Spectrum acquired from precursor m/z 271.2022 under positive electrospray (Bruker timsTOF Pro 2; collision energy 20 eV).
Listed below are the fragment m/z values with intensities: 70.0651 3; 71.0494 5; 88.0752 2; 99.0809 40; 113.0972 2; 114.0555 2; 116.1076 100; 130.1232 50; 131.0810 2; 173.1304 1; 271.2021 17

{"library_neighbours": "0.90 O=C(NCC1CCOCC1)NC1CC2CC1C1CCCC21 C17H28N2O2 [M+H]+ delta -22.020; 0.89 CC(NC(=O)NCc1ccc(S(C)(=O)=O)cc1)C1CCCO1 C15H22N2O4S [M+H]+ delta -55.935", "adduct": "[M+H]+", "neutral_mass": "270.1943", "candidate_formulas": "C14H26N2O3 (+2.1 ppm), C12H23FN6 (-7.0 ppm), C14H26F4 (-7.9 ppm); 4 CHNOPSFCl formulas within 10 ppm", "formula": "C14H26N2O3", "smiles": "C1COCC(C)(NC(=O)NC2CC(OC(C)C)C2)C1", "name": "1-(3-methyloxan-3-yl)-3-[(1s,3s)-3-(propan-2-yloxy)cyclobutyl]urea"}
